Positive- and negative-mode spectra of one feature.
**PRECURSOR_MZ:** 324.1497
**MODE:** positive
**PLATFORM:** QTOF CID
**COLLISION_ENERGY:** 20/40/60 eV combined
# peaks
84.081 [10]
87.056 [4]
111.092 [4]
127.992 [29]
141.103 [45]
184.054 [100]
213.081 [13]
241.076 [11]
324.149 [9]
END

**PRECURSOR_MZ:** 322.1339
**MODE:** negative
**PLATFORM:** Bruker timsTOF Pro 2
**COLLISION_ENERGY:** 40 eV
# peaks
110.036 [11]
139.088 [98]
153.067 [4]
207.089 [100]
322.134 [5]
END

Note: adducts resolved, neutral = 323.1424 from 324.1497 as [M+H]+; 323.1412 from 322.1339 as [M-H]-.
So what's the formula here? C14H21N5O2S. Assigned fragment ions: from the [M+H]+ precursor, 241.076 C9H13N4O2S+, 213.081 C8H13N4OS+, 184.054 C7H10N3OS+, 141.103 C7H13N2O+, 127.992 C3H2N3OS+. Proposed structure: CC(C)(C)c1nnc(NC(=O)N2CC(=O)N(CC3CC3)C2)s1. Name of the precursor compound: N-(5-tert-butyl-1,3,4-thiadiazol-2-yl)-3-(cyclopropylmethyl)-4-oxoimidazolidine-1-carboxamide.
